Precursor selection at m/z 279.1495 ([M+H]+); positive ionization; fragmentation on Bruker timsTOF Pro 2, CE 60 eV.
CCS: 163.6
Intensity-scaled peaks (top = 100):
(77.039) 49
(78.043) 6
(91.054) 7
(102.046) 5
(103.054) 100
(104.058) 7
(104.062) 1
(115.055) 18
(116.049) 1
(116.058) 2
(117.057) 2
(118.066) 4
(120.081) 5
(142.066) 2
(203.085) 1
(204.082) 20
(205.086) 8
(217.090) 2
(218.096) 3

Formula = C18H18N2O
Smiles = CC(=O)NCC(c1ccccc1)c1c[nH]c2ccccc12
